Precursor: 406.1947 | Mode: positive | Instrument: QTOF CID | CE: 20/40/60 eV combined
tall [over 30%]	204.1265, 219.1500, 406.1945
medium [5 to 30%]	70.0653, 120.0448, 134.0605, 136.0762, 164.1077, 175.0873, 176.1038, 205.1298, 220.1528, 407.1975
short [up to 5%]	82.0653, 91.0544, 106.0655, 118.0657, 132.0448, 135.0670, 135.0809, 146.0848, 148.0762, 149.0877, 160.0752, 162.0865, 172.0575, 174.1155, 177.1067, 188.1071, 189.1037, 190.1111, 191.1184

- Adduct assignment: [M+H]+
- Formula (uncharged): C21H25F2N3O3
- Note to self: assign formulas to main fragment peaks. 191.1184 C11H15N2O+; 136.0762 C8H10NO+; 134.0605 C8H8NO+; 120.0448 C7H6NO+; 70.0653 C4H8N+
- Identify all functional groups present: amide; tertiary amine; aniline nitrogen; benzene ring; piperazine
- Structure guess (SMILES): FC(F)Oc1ccc(NC(=O)CN2CCN(c3ccccc3OCC)CC2)cc1
